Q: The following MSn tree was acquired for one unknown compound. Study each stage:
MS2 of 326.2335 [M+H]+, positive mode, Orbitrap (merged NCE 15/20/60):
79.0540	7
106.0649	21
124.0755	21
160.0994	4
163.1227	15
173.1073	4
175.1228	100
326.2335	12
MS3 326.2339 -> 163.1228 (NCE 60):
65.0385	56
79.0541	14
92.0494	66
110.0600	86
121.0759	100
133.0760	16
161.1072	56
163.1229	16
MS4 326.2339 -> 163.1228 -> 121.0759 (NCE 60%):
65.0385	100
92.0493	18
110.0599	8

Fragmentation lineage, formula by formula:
C19H28N5+ -(C9H13N3)-> C10H15N2+ -(C3H6)-> C7H9N2+
Q: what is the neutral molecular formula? C19H27N5. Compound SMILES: Cc1ccc(CNc2nccc(C(C)(C)C)n2)c(N2CCCC2)n1.
